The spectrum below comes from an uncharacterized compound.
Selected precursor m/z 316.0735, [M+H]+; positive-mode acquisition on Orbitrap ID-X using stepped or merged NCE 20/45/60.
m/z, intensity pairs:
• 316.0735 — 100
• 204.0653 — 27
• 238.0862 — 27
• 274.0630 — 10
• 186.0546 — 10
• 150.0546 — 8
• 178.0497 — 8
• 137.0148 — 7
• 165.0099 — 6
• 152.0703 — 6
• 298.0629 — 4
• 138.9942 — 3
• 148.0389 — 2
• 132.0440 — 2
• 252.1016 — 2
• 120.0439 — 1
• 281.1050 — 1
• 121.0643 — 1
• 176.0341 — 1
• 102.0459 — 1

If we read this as [M+H]+, the neutral should be 316.0735 - 1.0073 = 315.0662 Da.
Elemental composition C17H14ClNO3 (0.0 ppm, RDBE 11), picked from 33 formulas within 5 ppm.
Diagnostic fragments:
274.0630 C15H13ClNO2+, loss of C2H2O
238.0862 C15H12NO2+, loss of C2H3ClO
204.0653 C11H10NO3+, loss of C6H5Cl
186.0546 C11H8NO2+, loss of C6H7ClO
178.0497 C9H8NO3+, loss of C8H7Cl
165.0099 C9H6ClO+, loss of C8H9NO2
152.0703 C8H10NO2+, loss of C9H5ClO
150.0546 C8H8NO2+, loss of C9H7ClO
137.0148 C8H6Cl+, loss of C9H9NO3
Substructure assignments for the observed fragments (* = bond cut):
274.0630 *Nc1cc2c(cc1C(*)c1ccccc1Cl)OCCO2
204.0653 *C1CC(=O)Nc2cc3c(cc21)OCCO3
178.0497 *C(=O)Nc1cc2c(cc1*)OCCO2
165.0099 *C(=O)CC(*)c1ccccc1Cl
The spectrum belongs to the C17H14ClNO3 compound O=C1CC(c2ccccc2Cl)c2cc3c(cc2N1)OCCO3.
